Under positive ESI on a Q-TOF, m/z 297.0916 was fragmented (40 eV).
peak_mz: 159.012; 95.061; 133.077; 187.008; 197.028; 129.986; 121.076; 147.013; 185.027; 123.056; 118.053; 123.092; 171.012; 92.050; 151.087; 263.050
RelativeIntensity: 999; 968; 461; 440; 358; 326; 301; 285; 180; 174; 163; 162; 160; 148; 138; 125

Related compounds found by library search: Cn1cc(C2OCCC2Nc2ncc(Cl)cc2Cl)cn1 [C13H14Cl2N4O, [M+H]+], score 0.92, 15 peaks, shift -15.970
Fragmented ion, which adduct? [M+H]+
Calc. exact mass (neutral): 296.0840
What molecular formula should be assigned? C13H14ClFN4O
Annotate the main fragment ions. 197.028 C9H7ClFN2+; 187.008 C7H5ClFN2O+; 159.012 C6H5ClFN2+
Top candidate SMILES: Cn1cc(C2OCCC2Nc2ncc(Cl)cc2F)cn1
